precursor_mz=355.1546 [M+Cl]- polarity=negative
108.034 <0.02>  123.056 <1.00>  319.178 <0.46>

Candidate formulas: C16H24N4O3 (+1.1 ppm), C10H25N8O2P (+4.3 ppm), C16H27ClF2N2 (+6.6 ppm); 19 CHNOPSFCl formulas within 10 ppm. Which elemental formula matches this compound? C16H24N4O3. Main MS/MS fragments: 319.178 C16H23N4O3-, 123.056 C6H7N2O-. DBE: 7. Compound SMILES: COc1cc(NC(=O)N2CC(N3CCOCC3)CC2C)ccn1. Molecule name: N-(2-methoxypyridin-4-yl)-2-methyl-4-(morpholin-4-yl)pyrrolidine-1-carboxamide. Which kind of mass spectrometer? Bruker timsTOF Pro 2. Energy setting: 40 eV. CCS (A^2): 262.6.
